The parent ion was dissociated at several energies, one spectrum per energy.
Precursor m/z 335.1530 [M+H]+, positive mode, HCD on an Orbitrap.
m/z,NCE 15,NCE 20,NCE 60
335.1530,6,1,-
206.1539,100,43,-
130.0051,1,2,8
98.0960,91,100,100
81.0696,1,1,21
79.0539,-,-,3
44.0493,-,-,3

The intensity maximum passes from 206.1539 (C13H20NO+) at low energy to 98.0960 (C6H12N+) at high energy.
{"formula": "C18H23ClN2O2", "smiles": "O=C(C1CC=CCC1)N1CCC(COc2ccncc2Cl)CC1", "name": "3-chloro-4-{[1-(cyclohex-3-ene-1-carbonyl)piperidin-4-yl]methoxy}pyridine"}
